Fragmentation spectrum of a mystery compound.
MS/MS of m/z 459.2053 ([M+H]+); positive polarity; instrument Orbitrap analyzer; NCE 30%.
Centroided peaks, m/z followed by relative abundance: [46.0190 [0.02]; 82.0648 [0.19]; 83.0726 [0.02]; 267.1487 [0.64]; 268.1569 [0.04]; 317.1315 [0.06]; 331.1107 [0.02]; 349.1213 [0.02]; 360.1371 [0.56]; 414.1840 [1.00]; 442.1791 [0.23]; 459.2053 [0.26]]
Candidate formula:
C23H30N4O4S
Can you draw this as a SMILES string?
CCc1ccc(-c2nn(C)c(=O)c3c2CCCC3)cc1S(=O)(=O)N1CCC(C(N)=O)CC1
